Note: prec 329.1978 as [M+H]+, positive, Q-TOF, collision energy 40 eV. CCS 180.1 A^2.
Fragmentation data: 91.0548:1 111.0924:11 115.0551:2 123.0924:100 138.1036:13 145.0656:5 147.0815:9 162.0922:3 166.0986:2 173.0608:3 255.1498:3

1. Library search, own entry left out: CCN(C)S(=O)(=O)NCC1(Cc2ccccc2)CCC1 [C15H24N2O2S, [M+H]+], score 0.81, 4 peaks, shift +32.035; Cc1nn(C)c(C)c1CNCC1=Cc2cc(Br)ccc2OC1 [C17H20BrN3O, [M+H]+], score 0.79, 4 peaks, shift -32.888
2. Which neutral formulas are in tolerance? C10H26ClFN8O (+0.9 ppm), C18H24N4O2 (+1.8 ppm), C13H25ClN8 (+4.4 ppm), C15H30F2O3S (+6.6 ppm); 29 CHNOPSFCl formulas within 10 ppm
3. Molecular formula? C18H24N4O2
4. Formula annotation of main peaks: 147.0815 C10H11O+, 145.0656 C10H9O+, 138.1036 C7H12N3+, 123.0924 C7H11N2+, 111.0924 C6H11N2+
5. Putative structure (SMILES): COc1cccc2c1CCC2(N)C(=O)NCc1c(C)nn(C)c1C
